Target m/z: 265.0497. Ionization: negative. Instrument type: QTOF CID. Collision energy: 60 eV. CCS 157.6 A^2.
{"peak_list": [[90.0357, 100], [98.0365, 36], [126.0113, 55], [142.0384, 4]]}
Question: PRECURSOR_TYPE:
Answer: [M-H]-
Question: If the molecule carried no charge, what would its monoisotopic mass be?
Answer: 266.0571
Question: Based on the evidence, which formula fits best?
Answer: C11H11ClN4O2
Question: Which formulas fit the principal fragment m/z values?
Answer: 126.0113 C6H5ClN-, 98.0365 C3H4N3O-, 90.0357 C6H4N-
Question: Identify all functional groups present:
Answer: amide, benzene ring, aryl chloride
Question: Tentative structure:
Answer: Cn1ncn(CC(=O)Nc2ccccc2Cl)c1=O
